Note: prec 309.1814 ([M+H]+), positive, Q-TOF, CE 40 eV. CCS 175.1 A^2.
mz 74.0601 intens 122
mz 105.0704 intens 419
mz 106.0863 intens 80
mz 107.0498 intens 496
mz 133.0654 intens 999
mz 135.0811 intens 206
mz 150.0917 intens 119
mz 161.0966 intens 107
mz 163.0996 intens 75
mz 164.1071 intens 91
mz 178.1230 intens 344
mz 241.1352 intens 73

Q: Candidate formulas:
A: C9H24N8O2S (-0.6 ppm), C16H24N2O4 (+1.7 ppm), C16H27ClF2O (+7.4 ppm); 22 CHNOPSFCl formulas within 10 ppm
Q: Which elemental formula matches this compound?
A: C16H24N2O4
Q: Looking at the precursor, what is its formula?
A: C16H25N2O4+
Q: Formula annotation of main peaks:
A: 178.1230 C11H16NO+, 161.0966 C11H13O+, 150.0917 C9H12NO+, 135.0811 C9H11O+, 133.0654 C9H9O+, 107.0498 C7H7O+, 105.0704 C8H9+, 74.0601 C3H8NO+
Q: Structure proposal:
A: CCOc1ccc(C2CC2NC(=O)NC(CO)COC)cc1
